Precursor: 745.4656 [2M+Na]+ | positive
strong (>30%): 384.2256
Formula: C20H31N3O3
Fragments: 384.2256 C20H31N3NaO3+
Instrument: Bruker timsTOF Pro 2
Collision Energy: 20 eV
Ccs: 273.5
